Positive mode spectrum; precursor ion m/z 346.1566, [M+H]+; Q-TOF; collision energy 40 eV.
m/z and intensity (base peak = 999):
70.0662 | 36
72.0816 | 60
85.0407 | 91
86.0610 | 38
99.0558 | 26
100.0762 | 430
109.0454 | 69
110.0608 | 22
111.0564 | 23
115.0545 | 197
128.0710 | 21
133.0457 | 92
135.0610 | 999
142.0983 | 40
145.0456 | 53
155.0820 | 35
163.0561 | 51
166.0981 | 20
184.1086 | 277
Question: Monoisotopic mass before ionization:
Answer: 345.1489
Question: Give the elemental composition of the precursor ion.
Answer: C18H21FN3O3+
Question: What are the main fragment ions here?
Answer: 184.1086 C8H14N3O2+, 135.0610 C9H8F+, 133.0457 C9H6F+, 115.0545 C9H7+, 109.0454 C7H6F+, 100.0762 C5H10NO+, 85.0407 C3H5N2O+, 72.0816 C4H10N+
Question: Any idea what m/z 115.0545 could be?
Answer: C9H7+
Question: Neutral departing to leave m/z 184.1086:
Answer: C10H7FO
Question: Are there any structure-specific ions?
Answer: 109.0454 = fluorobenzyl, 100.0762 = methylene-morpholinium
Question: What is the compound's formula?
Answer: C18H20FN3O3
Question: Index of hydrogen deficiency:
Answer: 10
Question: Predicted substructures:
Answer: amide; benzene ring; morpholine; aryl fluoride
Question: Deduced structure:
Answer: Cc1nnc(C2CN(C(=O)CC=Cc3ccc(F)cc3)CC(C)O2)o1
Question: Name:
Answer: 4-(4-fluorophenyl)-1-[(2R,6R)-2-methyl-6-(5-methyl-1,3,4-oxadiazol-2-yl)morpholin-4-yl]but-3-en-1-one
